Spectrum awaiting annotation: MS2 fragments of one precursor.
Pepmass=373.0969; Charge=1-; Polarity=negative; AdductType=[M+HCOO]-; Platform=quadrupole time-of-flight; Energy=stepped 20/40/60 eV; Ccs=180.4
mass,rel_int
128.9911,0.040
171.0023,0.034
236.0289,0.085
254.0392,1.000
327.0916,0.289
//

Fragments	327.0916 C15H17ClFN2O3-; 254.0392 C12H10ClFNO2-; 236.0289 C12H8ClFNO-
Neutral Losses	CH2O2 (formic acid from the adduct) to 327.0916
Formula	C15H18ClFN2O3
Smiles	C1CN(C(=O)c2ccc(Cl)c(F)c2)CC(O)(CC(=O)NC)C1
